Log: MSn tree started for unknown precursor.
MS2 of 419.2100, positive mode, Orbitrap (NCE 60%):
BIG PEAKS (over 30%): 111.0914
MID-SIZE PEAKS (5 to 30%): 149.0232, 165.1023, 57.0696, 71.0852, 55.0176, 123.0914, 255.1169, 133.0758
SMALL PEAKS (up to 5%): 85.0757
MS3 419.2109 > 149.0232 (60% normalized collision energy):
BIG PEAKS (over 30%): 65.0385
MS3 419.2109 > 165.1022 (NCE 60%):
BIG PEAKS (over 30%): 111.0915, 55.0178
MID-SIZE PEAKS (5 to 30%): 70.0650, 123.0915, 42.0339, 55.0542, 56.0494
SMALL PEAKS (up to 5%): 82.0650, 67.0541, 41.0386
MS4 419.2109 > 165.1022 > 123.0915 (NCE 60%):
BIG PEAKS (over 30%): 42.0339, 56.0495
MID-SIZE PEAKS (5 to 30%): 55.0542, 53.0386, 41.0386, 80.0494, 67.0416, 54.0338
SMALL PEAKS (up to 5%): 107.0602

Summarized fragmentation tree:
C21H31N4O3S+ -(C12H18N2O2S)-> C9H13N2O+ -(C2H2O)-> C7H11N2+
{"adduct": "[M+H]+", "formula": "C21H30N4O3S", "smiles": "Cc1ccc(S(=O)(=O)N2CCN(C(=O)CCn3nc(C)c(C)c3C)CC2)cc1C"}
